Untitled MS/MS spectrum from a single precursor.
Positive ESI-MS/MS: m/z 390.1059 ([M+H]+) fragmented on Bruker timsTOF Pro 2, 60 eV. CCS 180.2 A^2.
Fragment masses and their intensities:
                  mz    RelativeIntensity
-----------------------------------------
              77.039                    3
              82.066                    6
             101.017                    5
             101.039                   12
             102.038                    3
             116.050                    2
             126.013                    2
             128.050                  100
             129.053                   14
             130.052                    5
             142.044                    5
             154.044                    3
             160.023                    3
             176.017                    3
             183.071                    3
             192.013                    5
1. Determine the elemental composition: C17H19N5O2S2
2. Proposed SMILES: C1CCN(c2nc(C)ns2)CCN1S(=O)(=O)c1cccc2cccnc12
